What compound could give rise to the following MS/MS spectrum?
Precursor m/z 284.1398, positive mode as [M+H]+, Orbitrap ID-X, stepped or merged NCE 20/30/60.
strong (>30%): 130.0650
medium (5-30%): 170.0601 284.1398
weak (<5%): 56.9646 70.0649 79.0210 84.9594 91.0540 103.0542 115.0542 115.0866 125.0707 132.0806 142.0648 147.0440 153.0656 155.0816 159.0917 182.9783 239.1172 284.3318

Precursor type [M+H]+; M(neutral) = 284.1398 - 1.0073 = 283.1325 Da.
Within 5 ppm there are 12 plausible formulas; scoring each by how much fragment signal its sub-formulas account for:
C8H19ClFN7O +0.6 ppm, 90%
C7H19FN7O2P +1.2 ppm, 94%
C16H17N3O2 +1.6 ppm, 96%
C11H18ClN7 +4.6 ppm, 89%
Coverage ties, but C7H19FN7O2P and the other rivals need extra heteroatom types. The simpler C16H17N3O2 is right (+1.6 ppm; RDBE 10).
Product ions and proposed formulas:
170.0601 C11H8NO+, loss of C5H10N2O
132.0806 C9H10N+, loss of C7H8N2O2
130.0650 C9H8N+, loss of C7H10N2O2; indolylmethyl (quinolinium)
70.0649 C4H8N+, loss of C12H10N2O2; pyrrolinium (proline/pyrrolidine immonium)
Substructures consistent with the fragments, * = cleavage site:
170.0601 *C(=O)C(*)Cc1c[nH]c2ccccc12
132.0806 *Cc1c[nH]c2ccccc12
130.0650 *Cc1c[nH]c2ccccc12
70.0649 *C1CCCN1*
Final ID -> c1(CC2NC(=O)C3CCCN3C2=O)c[nH]c2ccccc12 | C16H17N3O2
Note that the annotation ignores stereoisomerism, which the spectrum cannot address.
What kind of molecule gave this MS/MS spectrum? Carboxylic acids and derivatives / Amino acids, peptides, and analogues
source_family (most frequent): Trichocomaceae
